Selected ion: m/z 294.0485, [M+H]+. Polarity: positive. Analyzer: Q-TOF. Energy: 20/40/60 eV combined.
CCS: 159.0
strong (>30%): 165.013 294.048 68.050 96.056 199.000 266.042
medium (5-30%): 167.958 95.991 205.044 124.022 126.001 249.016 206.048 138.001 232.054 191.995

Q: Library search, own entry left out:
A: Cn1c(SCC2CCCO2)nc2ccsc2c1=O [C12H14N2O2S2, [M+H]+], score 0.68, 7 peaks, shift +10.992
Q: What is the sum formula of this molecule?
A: C11H11N5OS2
Q: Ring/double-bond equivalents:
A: 9
Q: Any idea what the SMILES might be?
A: n1(C)c(SCCc2c[nH]nn2)nc2ccsc2c1=O
